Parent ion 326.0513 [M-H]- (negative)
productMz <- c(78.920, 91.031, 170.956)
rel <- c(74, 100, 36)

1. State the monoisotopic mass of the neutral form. 327.0582
2. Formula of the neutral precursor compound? C13H18BrN3O2
3. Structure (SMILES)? CC1(C)CC(NC(=O)Nc2ccncc2Br)CCO1
4. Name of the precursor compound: 1-(3-bromopyridin-4-yl)-3-(2,2-dimethyloxan-4-yl)urea
5. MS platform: Bruker timsTOF Pro 2
6. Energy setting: 60 eV
7. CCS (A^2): 169.8
